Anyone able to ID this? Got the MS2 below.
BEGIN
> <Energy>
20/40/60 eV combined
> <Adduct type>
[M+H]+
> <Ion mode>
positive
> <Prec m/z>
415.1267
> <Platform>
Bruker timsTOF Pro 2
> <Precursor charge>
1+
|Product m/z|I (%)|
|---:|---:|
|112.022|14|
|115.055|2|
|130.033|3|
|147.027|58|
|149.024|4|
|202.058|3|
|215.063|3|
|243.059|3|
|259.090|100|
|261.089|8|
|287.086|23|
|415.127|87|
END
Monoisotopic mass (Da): 414.1184
Precursor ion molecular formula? C20H23N4O2S2+
Top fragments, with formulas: 287.086 C15H15N2O2S+; 259.090 C14H15N2OS+; 112.022 C5H6NS+
Assignment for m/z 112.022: C5H6NS+
Single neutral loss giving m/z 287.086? C5H8N2S
Chemical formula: C20H22N4O2S2
What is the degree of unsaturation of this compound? 12
Detected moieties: amide, aniline nitrogen, benzene ring, morpholine, thiazole
Which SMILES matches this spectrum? C1CN(c2nc(-c3ccccc3)c(CC(=O)NCc3ncc(C)s3)s2)CCO1
